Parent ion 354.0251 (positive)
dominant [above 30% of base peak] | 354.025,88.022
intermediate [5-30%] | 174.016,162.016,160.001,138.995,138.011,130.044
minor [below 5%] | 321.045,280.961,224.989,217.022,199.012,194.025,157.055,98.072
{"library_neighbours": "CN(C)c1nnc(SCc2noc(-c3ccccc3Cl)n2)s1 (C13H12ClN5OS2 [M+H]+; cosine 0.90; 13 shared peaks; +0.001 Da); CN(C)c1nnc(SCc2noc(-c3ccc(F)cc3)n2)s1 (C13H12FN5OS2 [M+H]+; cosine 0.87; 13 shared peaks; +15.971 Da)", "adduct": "[M+H]+", "formula": "C13H12ClN5OS2", "fragments": "224.989 C9H6ClN2OS+; 174.016 C5H8N3S2+; 162.016 C4H8N3S2+; 160.001 C4H6N3S2+; 130.044 C4H8N3S+", "name": "5-({[5-(4-chlorophenyl)-1,2,4-oxadiazol-3-yl]methyl}sulfanyl)-N,N-dimethyl-1,3,4-thiadiazol-2-amine", "smiles": "CN(C)c1nnc(SCc2noc(-c3ccc(Cl)cc3)n2)s1", "instrument": "Bruker timsTOF Pro 2", "collision_energy": "20 eV", "ccs": "179.0"}
